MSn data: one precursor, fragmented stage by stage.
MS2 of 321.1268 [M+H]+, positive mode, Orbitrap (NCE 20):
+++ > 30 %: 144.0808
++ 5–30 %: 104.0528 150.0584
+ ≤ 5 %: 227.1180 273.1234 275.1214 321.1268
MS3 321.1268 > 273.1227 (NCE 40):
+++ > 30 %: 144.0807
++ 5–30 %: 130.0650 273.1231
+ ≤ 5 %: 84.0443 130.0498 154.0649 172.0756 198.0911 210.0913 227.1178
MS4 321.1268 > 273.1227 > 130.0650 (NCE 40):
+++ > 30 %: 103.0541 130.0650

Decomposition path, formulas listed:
C16H21N2O3S+ -(CH4S)-> C15H17N2O3+ -(C6H9NO3)-> C9H8N+
Q: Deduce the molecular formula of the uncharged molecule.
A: C16H20N2O3S
Q: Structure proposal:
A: CSCCC(NC(=O)Cc1c(C)[nH]c2ccccc12)C(=O)O
